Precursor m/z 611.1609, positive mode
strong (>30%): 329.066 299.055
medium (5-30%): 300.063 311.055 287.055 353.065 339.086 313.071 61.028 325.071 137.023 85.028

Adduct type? [M+H]+. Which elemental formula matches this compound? C27H30O16. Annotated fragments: 353.065 C19H13O7+, 329.066 C17H13O7+, 313.071 C17H13O6+, 311.055 C17H11O6+, 300.063 C16H12O6+, 299.055 C16H11O6+, 287.055 C15H11O6+, 61.028 C2H5O2+. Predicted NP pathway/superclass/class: Shikimates and Phenylpropanoids > Flavonoids. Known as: 2''-O-beta-L-galactopyranosylorientin. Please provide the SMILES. O=c1cc(-c2ccc(O)c(O)c2)oc2c(C3OC(CO)C(O)C(O)C3OC3OC(CO)C(O)C(O)C3O)c(O)cc(O)c12. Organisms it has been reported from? Trollius ledebouri, Cannabis sativa. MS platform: Orbitrap ID-X. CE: NCE 60.
